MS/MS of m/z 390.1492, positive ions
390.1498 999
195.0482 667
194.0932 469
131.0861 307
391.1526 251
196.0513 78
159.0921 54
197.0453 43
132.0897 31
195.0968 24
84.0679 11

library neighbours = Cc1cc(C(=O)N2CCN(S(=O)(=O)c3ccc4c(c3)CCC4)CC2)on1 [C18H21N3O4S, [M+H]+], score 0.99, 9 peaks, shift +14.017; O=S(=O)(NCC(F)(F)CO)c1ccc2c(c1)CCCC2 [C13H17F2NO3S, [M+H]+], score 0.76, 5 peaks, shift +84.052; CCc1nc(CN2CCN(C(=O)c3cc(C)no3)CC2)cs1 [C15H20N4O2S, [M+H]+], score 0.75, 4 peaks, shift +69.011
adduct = [M+H]+
formula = C19H23N3O4S
fragments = 195.0482 C10H11O2S+; 194.0932 C9H12N3O2+; 131.0861 C10H11+
rdbe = 10
groups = amide; sulfonamide; benzene ring; piperazine
smiles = Cc1cc(C(=O)N2CCN(S(=O)(=O)c3ccc4c(c3)CCCC4)CC2)on1
name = 1-(3-methyl-1,2-oxazole-5-carbonyl)-4-(5,6,7,8-tetrahydronaphthalene-2-sulfonyl)piperazine
instrument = Bruker timsTOF Pro 2
collision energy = 20 eV
ccs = 195.3
